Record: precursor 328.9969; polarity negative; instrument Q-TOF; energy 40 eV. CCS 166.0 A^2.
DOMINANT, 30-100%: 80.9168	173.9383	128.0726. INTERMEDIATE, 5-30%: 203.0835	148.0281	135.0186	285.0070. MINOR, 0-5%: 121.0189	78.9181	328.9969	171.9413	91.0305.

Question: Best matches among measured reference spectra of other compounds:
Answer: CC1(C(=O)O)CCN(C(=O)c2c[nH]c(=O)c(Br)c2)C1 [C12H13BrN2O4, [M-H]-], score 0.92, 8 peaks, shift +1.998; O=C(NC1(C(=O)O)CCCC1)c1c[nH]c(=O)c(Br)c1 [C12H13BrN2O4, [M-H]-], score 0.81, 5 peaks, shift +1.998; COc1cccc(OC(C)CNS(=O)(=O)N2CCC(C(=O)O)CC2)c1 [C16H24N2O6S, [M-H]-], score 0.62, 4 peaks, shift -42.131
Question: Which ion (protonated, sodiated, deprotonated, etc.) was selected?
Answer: [M-H]-
Question: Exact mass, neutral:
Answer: 330.0038
Question: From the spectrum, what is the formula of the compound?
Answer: C12H15BrN2O2S
Question: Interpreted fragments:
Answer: 285.0070 C11H14BrN2S-
Question: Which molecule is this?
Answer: 2-[1-(4-bromothiophen-2-yl)-N-cyclopentylformamido]acetamide
Question: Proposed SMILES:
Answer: NC(=O)CN(C(=O)c1cc(Br)cs1)C1CCCC1
